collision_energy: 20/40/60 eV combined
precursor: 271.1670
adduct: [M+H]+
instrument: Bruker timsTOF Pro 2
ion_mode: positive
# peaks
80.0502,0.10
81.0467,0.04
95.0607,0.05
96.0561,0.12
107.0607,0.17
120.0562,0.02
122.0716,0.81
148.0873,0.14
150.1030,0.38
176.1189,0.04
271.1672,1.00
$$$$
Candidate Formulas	C14H18N6 (+1.6 ppm), C13H22F4O (-3.5 ppm), C13H22N2O4 (+6.5 ppm); 13 CHNOPSFCl formulas within 10 ppm
Formula	C14H18N6
Groups	piperazine
Smiles	Cc1cnc(C)c(N2CCN(c3cccnn3)CC2)n1
